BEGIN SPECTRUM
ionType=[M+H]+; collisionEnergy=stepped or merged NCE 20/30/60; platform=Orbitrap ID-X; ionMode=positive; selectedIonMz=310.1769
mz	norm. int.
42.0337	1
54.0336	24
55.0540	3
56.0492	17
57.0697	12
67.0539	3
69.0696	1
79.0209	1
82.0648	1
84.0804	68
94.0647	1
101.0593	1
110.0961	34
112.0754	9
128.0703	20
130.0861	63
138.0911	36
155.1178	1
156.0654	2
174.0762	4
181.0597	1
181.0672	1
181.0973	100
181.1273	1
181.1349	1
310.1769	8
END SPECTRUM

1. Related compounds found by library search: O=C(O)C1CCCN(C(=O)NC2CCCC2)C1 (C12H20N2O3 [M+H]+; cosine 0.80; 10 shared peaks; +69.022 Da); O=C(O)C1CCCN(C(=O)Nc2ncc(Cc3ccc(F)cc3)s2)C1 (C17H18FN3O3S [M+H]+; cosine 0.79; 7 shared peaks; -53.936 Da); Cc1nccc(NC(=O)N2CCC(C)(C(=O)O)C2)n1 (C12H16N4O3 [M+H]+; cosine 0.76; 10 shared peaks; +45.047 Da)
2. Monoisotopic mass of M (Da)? 309.1689
3. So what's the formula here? C15H23N3O4
4. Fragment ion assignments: 181.0973 C9H13N2O2+; 130.0861 C6H12NO2+; 84.0804 C5H10N+
5. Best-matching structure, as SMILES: CC(C)(C)c1coc(CNC(=O)N2CCCC(C(=O)O)C2)n1
